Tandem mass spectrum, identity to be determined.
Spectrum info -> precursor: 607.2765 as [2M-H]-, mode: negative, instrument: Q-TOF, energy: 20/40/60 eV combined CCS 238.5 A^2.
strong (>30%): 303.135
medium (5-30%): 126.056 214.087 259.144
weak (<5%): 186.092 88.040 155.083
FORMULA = C16H20N2O4
GROUPS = carboxylic acid, amide, lactam, benzene ring
SMILES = CN(CC(=O)O)C(=O)C1CC(=O)N(CCc2ccccc2)C1
